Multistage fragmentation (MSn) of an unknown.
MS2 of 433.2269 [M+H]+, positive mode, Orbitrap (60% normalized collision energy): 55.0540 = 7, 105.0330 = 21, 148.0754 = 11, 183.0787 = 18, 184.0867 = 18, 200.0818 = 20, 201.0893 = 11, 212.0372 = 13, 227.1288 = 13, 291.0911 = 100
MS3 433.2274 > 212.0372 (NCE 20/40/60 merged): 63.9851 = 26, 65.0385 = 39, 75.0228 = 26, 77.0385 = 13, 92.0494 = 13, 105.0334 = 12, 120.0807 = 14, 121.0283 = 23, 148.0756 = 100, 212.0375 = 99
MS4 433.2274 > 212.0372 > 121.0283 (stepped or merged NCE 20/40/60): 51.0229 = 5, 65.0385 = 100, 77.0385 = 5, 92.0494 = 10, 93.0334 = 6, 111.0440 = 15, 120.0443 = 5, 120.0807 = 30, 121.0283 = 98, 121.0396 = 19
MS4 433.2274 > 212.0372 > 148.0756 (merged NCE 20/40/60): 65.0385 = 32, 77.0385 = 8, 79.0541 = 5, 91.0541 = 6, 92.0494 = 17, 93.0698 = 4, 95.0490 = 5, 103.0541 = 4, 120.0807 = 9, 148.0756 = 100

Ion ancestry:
C22H33N4O3S+ -(C13H23N3)-> C9H10NO3S+
Question: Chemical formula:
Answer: C22H32N4O3S
Question: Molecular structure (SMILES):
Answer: CCN(C1CCCCC1)S(=O)(=O)c1ccc(C(=O)Nc2cc(C)nn2C(C)C)cc1
